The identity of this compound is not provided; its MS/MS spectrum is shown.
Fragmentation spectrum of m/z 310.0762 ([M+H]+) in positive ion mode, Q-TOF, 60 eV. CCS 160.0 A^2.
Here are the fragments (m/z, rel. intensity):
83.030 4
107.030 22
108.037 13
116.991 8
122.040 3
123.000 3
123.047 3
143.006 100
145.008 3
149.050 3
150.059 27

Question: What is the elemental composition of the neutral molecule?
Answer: C14H13ClFN3O2
Question: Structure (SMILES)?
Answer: CC(=O)N1CC(c2nc(Cc3cccc(Cl)c3F)no2)C1
